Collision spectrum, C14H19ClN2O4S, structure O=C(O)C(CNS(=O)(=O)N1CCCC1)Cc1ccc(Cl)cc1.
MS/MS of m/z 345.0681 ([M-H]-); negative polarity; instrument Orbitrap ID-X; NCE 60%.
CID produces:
m/e,Intensity,Ion
149.038,13.8,C4H9N2O2S-
107.976,100.0,
96.960,2.8,HO4S-
80.965,17.4,
79.957,30.3,O3S-
78.973,11.7,HNO2S-
77.965,9.3,NO2S-
41.998,11.2,
